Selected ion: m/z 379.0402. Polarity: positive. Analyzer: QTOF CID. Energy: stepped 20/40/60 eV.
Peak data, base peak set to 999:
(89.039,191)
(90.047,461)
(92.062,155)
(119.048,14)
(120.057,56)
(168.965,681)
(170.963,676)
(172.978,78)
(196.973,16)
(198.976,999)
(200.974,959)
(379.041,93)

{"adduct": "[M+H]+", "formula": "C15H15BrN4O3", "groups": "methoxy; benzene ring; imidazole; pyrimidine; aryl bromide", "smiles": "COc1ccc(Br)cc1Cn1cnc2c1c(=O)n(C)c(=O)n2C", "name": "7-[(5-bromo-2-methoxyphenyl)methyl]-1,3-dimethyl-2,3,6,7-tetrahydro-1H-purine-2,6-dione"}
